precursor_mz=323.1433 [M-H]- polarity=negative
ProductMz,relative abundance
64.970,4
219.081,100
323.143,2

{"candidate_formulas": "C16H24N2O3S (-0.6 ppm), C11H25ClN6OS (+2.1 ppm), C9H24N8OS2 (-2.7 ppm), C17H25O4P (+4.7 ppm); 21 CHNOPSFCl formulas within 5 ppm", "formula": "C16H24N2O3S", "fragments": "219.081 C8H15N2O3S-; 64.970 HO2S-", "smiles": "O=S(=O)(CCc1ccccc1)NC1CN(C2CCOCC2)C1", "instrument": "Orbitrap ID-X", "collision_energy": "NCE 20"}
